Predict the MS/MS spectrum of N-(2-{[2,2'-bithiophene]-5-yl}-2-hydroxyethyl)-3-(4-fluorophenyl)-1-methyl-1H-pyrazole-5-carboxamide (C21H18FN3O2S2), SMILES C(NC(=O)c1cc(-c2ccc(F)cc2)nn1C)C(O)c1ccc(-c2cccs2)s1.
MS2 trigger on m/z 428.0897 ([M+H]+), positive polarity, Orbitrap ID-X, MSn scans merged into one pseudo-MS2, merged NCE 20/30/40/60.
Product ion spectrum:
57.013 14
107.029 51
123.035 10
134.040 85
147.026 9
160.043 9
175.067 10 C10H8FN2+
177.082 24 C10H10FN2+
190.998 8 C10H7S2+
203.061 100 C11H8FN2O+
207.057 8
209.009 20 C10H9OS2+
215.994 8 C11H6NS2+
234.004 17 C11H8NOS2+
410.079 58 C21H17FN3OS2+
428.089 79 C21H19FN3O2S2+
